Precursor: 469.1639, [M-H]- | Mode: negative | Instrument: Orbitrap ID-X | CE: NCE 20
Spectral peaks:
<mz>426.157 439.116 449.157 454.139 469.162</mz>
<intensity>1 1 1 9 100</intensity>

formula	C22H23FN6O5
fragments	454.139 C21H19FN6O5-
smiles	COc1cc(Nc2ncc(F)c(Nc3ccc4c(n3)NC(=O)C(C)(C)O4)n2)cc(OC)c1OC
